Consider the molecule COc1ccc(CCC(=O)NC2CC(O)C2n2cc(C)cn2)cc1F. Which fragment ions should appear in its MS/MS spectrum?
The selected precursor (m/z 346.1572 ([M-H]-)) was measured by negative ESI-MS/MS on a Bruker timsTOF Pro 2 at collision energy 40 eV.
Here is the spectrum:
STRONG (above 30% of base peak): 137.0408 81.0462
MEDIUM (5-30%): 164.0285 121.0764 181.0535 191.0394 196.0773 148.0871
